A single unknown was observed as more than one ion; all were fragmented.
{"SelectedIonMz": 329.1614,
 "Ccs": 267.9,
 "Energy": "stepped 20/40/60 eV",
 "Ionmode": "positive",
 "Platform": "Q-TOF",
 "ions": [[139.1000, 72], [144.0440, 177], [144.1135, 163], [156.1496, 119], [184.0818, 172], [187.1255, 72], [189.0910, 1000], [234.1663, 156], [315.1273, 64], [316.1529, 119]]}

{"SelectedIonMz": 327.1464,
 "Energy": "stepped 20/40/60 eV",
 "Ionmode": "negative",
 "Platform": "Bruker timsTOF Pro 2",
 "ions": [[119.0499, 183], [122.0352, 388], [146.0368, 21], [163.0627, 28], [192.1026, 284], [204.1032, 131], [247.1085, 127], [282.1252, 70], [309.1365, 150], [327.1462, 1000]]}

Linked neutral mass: 328.1541 from 329.1614 as [M+H]+; 328.1537 from 327.1464 as [M-H]-
Q: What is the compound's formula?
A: C17H20N4O3
Q: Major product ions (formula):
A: from the [M+H]+ precursor, 189.0910 C12H13O2+; 144.0440 C9H6NO+
Q: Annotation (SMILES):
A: O(CC)c1ccc(CC(CNC(=O)c2cnccn2)C(N)=O)cc1
Q: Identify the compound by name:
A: 2-[(4-ethoxyphenyl)methyl]-3-[(pyrazin-2-yl)formamido]propanamide
